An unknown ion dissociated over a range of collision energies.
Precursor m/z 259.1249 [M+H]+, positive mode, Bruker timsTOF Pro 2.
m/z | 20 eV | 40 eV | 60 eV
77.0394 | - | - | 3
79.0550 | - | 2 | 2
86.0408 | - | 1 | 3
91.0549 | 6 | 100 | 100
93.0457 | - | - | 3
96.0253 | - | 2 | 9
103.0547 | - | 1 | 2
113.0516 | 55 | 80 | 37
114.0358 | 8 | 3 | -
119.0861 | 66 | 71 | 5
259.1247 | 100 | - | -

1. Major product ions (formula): 113.0516 C5H6FN2+
2. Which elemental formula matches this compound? C15H15FN2O
3. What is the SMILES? CC(C)(C(=O)Nc1ccncc1F)c1ccccc1
4. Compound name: N-(3-fluoropyridin-4-yl)-2-methyl-2-phenylpropanamide
